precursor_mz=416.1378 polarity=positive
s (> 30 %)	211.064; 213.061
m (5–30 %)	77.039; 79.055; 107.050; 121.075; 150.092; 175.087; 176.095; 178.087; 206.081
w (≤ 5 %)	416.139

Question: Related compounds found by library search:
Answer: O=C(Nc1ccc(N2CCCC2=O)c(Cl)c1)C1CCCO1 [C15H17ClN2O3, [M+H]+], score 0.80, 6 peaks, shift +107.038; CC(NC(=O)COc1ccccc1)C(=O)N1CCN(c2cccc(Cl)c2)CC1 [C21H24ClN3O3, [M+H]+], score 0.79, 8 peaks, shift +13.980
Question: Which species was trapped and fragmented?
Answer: [M+H]+
Question: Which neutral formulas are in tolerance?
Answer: C16H19F2N5O6 (+0.4 ppm), C21H22ClN3O4 (+1.5 ppm), C11H22F5N5O4S (-1.8 ppm); 172 CHNOPSFCl formulas within 10 ppm
Question: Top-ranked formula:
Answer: C21H22ClN3O4
Question: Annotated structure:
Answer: CC(NC(=O)COc1ccccc1)C(=O)Nc1ccc(N2CCCC2=O)c(Cl)c1
Question: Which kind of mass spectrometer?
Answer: Bruker timsTOF Pro 2
Question: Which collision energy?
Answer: stepped 20/40/60 eV
Question: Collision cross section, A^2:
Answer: 192.6
